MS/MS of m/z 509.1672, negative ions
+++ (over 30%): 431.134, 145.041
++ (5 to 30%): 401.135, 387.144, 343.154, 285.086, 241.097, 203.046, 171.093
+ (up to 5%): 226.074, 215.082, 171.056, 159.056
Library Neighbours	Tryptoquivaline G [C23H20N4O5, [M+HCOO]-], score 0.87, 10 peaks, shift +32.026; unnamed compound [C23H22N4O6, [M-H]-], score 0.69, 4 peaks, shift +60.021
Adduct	[M+HCOO]-
Neutral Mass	464.1696
Formula	C24H24N4O6
Smiles	COC(=O)C(CC1(O)c2ccccc2N2C(=O)C(C)(C)N(O)C21)n1cnc2ccccc2c1=O
Name	Tryptoquivaline R
Instrument	Orbitrap ID-X
Collision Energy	20% (normalized)
